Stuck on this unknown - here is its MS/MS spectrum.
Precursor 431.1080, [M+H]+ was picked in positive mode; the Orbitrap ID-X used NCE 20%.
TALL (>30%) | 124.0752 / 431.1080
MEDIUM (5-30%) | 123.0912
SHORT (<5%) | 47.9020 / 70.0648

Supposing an [M+H]+ ion, M works out to 431.1080 - 1.0073 = 430.1007 Da.
formula_candidates=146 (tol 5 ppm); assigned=C21H17ClF2N4O2; error=-0.2 ppm; rdbe=14
The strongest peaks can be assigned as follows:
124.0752 C7H10NO+, loss of C14H8ClF2N3O
123.0912 C7H11N2+, loss of C14H7ClF2N2O2
70.0648 C4H8N+, loss of C17H10ClF2N3O2
Which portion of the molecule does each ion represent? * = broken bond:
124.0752 *CCN(CC*)C(=O)C=C
Confirmed: C=CC(=O)N1CCN(c2ncnc3c(F)c(-c4c(O)cccc4F)c(Cl)cc23)CC1 (C21H17ClF2N4O2).
